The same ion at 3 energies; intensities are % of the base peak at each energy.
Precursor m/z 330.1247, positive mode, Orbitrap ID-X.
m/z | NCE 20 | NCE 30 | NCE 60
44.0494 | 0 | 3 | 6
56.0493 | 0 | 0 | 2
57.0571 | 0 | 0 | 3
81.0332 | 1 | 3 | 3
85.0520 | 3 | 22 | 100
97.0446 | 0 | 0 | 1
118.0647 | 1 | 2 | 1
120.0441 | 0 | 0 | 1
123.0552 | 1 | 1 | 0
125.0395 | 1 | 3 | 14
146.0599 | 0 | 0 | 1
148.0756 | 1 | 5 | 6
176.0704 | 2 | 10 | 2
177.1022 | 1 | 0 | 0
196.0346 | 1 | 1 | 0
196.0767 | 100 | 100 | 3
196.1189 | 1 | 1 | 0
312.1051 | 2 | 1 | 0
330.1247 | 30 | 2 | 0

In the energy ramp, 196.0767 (C10H11FNO2+) starts as the base peak and 85.0520 (C4H7NO+) ends as it.
ADDUCT	[M+H]+
FORMULA	C17H16FN3O3
SMILES	O(CC(=O)NCCn1cc(-c2ccoc2)cn1)c1ccccc1F
